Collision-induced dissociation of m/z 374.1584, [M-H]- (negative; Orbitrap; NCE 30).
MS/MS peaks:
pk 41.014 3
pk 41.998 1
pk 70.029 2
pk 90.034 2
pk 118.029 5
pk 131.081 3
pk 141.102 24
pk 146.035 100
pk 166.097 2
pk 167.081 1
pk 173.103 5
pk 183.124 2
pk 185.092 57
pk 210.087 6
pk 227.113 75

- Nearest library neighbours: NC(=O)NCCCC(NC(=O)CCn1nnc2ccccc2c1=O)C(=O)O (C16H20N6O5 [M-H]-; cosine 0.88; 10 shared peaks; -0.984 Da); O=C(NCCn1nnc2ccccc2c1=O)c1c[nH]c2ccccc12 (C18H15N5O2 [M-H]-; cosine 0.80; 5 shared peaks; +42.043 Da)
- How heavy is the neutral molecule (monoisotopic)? 375.1655
- Formula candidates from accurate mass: C18H24F3NO4 (-0.2 ppm), C15H29Cl2F2N3O (+0.3 ppm), C16H21N7O4 (+0.5 ppm), C11H24F3N7O2S (-2.0 ppm), C13H22FN7O5 (-2.6 ppm); 38 CHNOPSFCl formulas within 5 ppm
- Neutral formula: C16H21N7O4
- Structure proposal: NC(N)=NCCCC(NC(=O)CCn1nnc2ccccc2c1=O)C(=O)O
